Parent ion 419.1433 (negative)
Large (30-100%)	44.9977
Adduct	[M+HCOO]-
Formula	C17H21F3N2O4
Smiles	C1C(O)CC(C(=O)N(C)Cc2ccc(OCC(F)(F)F)cc2)N1C(C)=O
Instrument	Orbitrap ID-X
Collision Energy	merged NCE 15/20/60
